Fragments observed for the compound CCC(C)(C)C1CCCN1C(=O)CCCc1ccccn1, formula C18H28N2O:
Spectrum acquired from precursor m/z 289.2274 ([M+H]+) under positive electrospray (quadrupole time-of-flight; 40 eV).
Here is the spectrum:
strong (>30%): 120.0812 [C8H10N+] 148.0761 [C9H10NO+]
weak (<5%): 92.0496 [C6H6N+] 142.1592 [C9H20N+]
